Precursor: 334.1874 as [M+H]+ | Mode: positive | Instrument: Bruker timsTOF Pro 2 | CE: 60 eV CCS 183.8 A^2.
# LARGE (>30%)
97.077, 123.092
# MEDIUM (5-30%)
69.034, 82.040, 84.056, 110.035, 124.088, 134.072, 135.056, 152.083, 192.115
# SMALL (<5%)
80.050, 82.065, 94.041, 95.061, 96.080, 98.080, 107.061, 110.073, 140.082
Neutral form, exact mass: 333.1801. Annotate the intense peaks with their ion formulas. 192.115 C10H14N3O+; 152.083 C7H10N3O+; 134.072 C7H8N3+; 124.088 C6H10N3+; 123.092 C7H11N2+; 97.077 C5H9N2+; 84.056 C3H6N3+; 82.040 C3H4N3+. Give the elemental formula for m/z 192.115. C10H14N3O+. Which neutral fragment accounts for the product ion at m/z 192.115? C6H10N2O2. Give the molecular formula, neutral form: C16H23N5O3. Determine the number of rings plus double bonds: 8. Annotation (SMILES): Cc1cc(C)n(C(C)CC(=O)Nc2cnn(C(C)(C)C(=O)O)c2)n1.
